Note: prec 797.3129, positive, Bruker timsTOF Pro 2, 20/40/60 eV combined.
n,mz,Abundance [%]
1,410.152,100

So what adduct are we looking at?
[2M+Na]+
Deduce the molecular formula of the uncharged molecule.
C20H25N3O3S
